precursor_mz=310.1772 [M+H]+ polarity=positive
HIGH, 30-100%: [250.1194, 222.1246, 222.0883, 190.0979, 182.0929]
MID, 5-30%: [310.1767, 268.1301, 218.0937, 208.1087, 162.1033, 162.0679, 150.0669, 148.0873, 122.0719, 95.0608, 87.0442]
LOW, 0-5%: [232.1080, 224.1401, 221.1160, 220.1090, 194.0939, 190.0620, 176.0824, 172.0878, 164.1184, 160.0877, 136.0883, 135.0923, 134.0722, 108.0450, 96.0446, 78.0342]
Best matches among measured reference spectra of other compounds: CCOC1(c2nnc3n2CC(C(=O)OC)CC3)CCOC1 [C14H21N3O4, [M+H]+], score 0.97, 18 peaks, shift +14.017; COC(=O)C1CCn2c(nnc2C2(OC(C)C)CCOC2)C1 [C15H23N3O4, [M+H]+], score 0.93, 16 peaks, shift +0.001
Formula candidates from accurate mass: C15H23N3O4 (+3.5 ppm), C20H23NO2 (-9.6 ppm), C11H25FN5O2P (-9.9 ppm); 22 CHNOPSFCl formulas within 10 ppm
What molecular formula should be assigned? C15H23N3O4
Which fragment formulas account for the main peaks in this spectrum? 250.1194 C12H16N3O3+; 222.1246 C11H16N3O2+; 222.0883 C10H12N3O3+; 190.0979 C10H12N3O+; 182.0929 C8H12N3O2+; 162.1033 C9H12N3+; 150.0669 C7H8N3O+; 122.0719 C6H8N3+
Write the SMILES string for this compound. COC(=O)C1CCc2nnc(C3(OC(C)C)CCOC3)n2C1
Which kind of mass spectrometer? Bruker timsTOF Pro 2
Which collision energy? 40 eV
CCS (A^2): 169.4
